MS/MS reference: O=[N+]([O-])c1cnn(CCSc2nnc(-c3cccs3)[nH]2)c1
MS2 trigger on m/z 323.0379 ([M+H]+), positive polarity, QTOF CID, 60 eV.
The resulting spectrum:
[
110.0066[100.0%] <C5H4NS+>
108.9983[10.9%] <C5H3NS+>
123.0023[7.8%] <C5H3N2S+>
112.0019[5.1%]
153.9787[3.7%]
184.0002[3.1%] <C6H6N3S2+>
94.0529[3.0%] <C5H6N2+>
82.9949[3.0%] <C4H3S+>
151.0331[2.7%]
126.0244[2.5%] <C5H6N2S+>
125.0169[2.4%] <C5H5N2S+>
93.0446[2.2%] <C5H5N2+>
68.9793[2.2%]
210.0144[2.2%] <C8H8N3S2+>
152.0284[2.1%] <C6H6N3S+>
]
Ion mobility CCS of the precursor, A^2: 170.6
